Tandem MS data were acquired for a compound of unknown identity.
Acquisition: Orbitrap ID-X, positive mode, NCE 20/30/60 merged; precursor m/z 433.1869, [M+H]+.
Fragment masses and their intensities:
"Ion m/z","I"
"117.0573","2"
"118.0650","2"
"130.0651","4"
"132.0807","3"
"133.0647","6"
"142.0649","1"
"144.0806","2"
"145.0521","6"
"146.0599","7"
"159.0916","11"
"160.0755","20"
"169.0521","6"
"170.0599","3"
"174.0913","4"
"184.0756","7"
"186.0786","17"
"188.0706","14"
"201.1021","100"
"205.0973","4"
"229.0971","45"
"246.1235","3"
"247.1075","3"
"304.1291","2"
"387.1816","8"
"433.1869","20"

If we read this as [M+H]+, the neutral should be 433.1869 - 1.0073 = 432.1796 Da.
5 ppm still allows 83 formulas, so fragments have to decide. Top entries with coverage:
C24H24N4O4 -0.3 ppm, 100%
C15H26FN8O4P -0.6 ppm, 100%
C14H22F2N10O4 +0.6 ppm, 100%
Parsimony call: C24H24N4O4 (-0.3 ppm, RDBE 15) beats C14H22F2N10O4, which covers the fragments equally but needs more heteroatom kinds.
Can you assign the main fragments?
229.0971 C13H13N2O2+, loss of C11H12N2O2
201.1021 C12H13N2O+, loss of C12H12N2O3
188.0706 C11H10NO2+, loss of C13H15N3O2
186.0786 C11H10N2O+, loss of C13H15N2O3
160.0755 C10H10NO+, loss of C14H15N3O3
So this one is (2S)-3-(1H-Indol-3-YL)-2-((2-(3-(4-methoxyphenyl)-5-methyl-1H-pyrazol-4-YL)acetyl)amino)propanoic acid, C24H24N4O4, with SMILES O=C(Cc1c(-c2ccc(OC)cc2)n[nH]c1C)NC(Cc1c[nH]c2ccccc12)C(=O)O.
Identify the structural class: Organic acids and derivatives > Carboxylic acids and derivatives
